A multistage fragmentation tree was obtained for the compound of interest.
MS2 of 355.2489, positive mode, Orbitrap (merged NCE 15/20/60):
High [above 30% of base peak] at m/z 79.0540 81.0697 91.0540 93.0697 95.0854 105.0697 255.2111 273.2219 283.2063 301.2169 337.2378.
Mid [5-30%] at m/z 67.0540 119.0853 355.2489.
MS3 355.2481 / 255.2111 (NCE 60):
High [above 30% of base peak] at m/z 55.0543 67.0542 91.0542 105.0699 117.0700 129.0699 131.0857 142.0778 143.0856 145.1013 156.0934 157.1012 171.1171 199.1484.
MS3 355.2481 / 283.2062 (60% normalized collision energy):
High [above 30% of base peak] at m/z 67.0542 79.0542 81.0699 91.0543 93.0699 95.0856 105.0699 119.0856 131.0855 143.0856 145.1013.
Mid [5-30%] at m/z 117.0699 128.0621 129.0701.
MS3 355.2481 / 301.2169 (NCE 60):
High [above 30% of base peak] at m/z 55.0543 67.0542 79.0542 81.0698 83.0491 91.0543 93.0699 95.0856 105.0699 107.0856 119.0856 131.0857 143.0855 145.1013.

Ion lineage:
C20H35O5+, minus CH8O5 gives C19H27+
C20H35O5+, minus H8O4 gives C20H27O+
C20H35O5+, minus H6O3 gives C20H29O2+
PRECURSOR_TYPE: [M+H]+
Empirical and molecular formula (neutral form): C20H34O5
Assigned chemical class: Prenol lipids / Diterpenoids
Please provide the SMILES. CC1CCC2(CO)C(C(=O)O)=CCCC2C1(C)CCC(CO)CCO
